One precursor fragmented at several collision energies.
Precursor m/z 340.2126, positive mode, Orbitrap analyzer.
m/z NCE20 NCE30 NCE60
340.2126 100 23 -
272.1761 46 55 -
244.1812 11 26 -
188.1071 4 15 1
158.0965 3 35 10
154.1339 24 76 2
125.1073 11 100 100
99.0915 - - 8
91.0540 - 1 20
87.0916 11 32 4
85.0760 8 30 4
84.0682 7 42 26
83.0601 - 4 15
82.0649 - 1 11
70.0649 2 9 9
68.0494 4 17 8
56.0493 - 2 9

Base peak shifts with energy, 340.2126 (C19H26N5O+) first, then 125.1073 (C7H13N2+) at the top of the ramp.
{"adduct": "[M+H]+", "fragments": "272.1761 C16H22N3O+; 244.1812 C15H22N3+; 188.1071 C12H14NO+; 158.0965 C11H12N+; 154.1339 C8H16N3+; 125.1073 C7H13N2+; 91.0540 C7H7+; 87.0916 C4H11N2+", "formula": "C19H25N5O", "smiles": "O=C(C(c1ccccc1)n1cccn1)N1CCC(N2CCNCC2)C1"}
